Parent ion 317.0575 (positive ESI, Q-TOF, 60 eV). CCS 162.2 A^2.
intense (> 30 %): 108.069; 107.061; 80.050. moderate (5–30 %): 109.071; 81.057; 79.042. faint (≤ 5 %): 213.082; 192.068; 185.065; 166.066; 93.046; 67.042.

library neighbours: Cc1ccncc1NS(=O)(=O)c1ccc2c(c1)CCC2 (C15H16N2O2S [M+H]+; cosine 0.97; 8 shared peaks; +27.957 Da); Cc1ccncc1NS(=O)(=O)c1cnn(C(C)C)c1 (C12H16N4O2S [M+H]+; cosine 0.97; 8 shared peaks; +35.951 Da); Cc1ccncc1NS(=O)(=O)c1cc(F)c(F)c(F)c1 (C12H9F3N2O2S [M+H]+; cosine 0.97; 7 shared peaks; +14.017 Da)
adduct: [M+H]+
formula: C13H11F3N2O2S
fragments: 107.061 C6H7N2+, 79.042 C5H5N+
smiles: Cc1ccncc1NS(=O)(=O)c1ccccc1C(F)(F)F
